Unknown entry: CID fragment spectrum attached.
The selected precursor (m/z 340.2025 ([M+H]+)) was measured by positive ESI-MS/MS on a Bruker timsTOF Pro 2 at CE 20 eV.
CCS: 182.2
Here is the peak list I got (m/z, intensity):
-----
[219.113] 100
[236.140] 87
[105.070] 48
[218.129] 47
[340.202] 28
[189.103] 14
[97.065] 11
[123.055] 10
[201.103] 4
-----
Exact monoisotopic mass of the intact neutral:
339.1947
Formula:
C20H25N3O2
double_bond_equivalents:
10
In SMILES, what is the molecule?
c1(C(=O)NCC2(NC(C)c3ccccc3)CCOCC2)ccccn1
